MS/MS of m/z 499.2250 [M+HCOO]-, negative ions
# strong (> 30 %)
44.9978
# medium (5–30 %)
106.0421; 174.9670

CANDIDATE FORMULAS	C16H35ClF4N6S (-0.1 ppm), C18H35FN4O6S (+1.5 ppm), C29H30N2O3 (+2.5 ppm), C23H31N6O2P (+4.8 ppm), C26H34N2O3S (-4.9 ppm); 73 CHNOPSFCl formulas within 5 ppm
FORMULA	C29H30N2O3
SMILES	Cc1ccc(C(NC(=O)Cc2ccc(OCc3c(C)noc3C)cc2)c2ccccc2)c(C)c1
INSTRUMENT	Orbitrap ID-X
COLLISION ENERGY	NCE 60%
